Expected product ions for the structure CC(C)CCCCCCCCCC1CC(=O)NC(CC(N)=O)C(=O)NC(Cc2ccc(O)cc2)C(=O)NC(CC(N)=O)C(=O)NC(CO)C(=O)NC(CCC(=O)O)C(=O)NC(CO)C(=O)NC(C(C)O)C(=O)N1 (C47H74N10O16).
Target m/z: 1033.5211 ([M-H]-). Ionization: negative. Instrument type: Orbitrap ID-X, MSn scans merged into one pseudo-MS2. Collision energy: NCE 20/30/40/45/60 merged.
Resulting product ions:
**+++ >30%** 166.062; 223.083; 184.072; 95.025; 41.998 [CNO-]; 241.093; 170.057; 112.052; 276.097
**++ 5-30%** 127.051; 98.025; 73.041; 153.030; 109.041; 111.020; 152.046; 110.025; 96.009; 71.025; 141.067
